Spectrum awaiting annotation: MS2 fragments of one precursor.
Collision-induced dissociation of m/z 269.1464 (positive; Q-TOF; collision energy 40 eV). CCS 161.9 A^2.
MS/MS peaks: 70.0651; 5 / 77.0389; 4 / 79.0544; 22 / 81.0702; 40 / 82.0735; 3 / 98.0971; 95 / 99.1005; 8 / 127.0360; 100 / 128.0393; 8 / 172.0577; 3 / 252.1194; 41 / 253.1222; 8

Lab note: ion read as [M+H]+, so M = 269.1464 - 1.0073 = 268.1391 Da.
Mass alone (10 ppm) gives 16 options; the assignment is C14H18F2N2O, error +1.5 ppm, RDBE 6.
Which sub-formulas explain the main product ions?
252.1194 C14H16F2NO+, loss of ammonia (H3N)
172.0577 C8H8F2NO+, loss of C6H11N
127.0360 C7H5F2+, loss of C7H14N2O
98.0971 C6H12N+, loss of C8H7F2NO
81.0702 C6H9+, loss of C8H10F2N2O
79.0544 C6H7+, loss of C8H12F2N2O
77.0389 C6H5+, loss of C8H14F2N2O; phenyl
70.0651 C4H8N+, loss of C10H11F2NO
Explained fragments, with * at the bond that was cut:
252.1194 *CCCCC(*)CNC(=O)Cc1cc(F)ccc1F
172.0577 *NC(=O)Cc1cc(F)ccc1F
127.0360 *Cc1cc(F)ccc1F
98.0971 *CC1CCCCN1
Solution: 2-(2,5-difluorophenyl)-N-[(piperidin-2-yl)methyl]acetamide (C14H18F2N2O), SMILES O=C(Cc1cc(F)ccc1F)NCC1CCCCN1.
